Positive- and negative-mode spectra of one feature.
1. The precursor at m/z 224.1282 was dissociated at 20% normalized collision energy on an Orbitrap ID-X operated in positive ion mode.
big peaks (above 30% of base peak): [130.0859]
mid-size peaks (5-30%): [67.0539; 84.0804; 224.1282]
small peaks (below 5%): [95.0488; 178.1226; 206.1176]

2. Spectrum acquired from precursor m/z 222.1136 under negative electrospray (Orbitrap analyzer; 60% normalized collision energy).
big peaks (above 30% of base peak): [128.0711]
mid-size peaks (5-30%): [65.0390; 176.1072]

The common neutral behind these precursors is 223.1209 from 224.1282 as [M+H]+; 223.1209 from 222.1136 as [M-H]-.
Provide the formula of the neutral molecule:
C12H17NO3
Assigned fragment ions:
from the [M-H]- precursor, 176.1072 C11H14NO-; 128.0711 C6H10NO2-; 65.0390 C5H5-
Write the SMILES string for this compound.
O=C(O)C1CCCCN1C(=O)C1CC=CC1
